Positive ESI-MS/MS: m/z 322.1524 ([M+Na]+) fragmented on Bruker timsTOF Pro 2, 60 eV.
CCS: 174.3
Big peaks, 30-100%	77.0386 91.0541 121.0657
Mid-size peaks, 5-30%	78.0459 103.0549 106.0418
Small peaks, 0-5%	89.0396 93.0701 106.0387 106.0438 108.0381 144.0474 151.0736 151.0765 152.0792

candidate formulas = C17H21N3O2 (-0.7 ppm), C12H24F3N3S (-3.8 ppm), C11H26ClN3O4 (+6.7 ppm); 22 CHNOPSFCl formulas within 10 ppm
formula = C17H21N3O2
fragments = 106.0418 C5H4N3+, 103.0549 C8H7+, 91.0541 C7H7+, 89.0396 C7H5+, 78.0459 C6H6+, 77.0386 C6H5+
smiles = Cc1cc(NC(=O)N2CCCC2CCc2ccccc2)no1
